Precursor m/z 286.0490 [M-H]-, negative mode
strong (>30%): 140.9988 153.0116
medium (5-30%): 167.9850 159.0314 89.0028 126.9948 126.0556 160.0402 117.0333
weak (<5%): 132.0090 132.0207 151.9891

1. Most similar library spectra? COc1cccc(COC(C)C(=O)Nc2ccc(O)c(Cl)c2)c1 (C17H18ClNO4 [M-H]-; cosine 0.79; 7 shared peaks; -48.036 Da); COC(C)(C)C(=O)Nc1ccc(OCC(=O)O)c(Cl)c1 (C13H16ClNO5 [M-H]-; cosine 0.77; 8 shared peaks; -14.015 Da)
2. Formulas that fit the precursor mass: C12H14ClNO5 (+0.8 ppm), C9H16F2NO3PS (+2.2 ppm), C11H15ClN3O2P (-9.6 ppm); 43 CHNOPSFCl formulas within 10 ppm
3. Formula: C12H14ClNO5
4. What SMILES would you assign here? COC(C)C(=O)Nc1ccc(OCC(=O)O)c(Cl)c1
5. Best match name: 2-[2-chloro-4-(2-methoxypropanamido)phenoxy]acetic acid
6. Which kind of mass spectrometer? Bruker timsTOF Pro 2
7. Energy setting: 60 eV
8. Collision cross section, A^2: 175.4
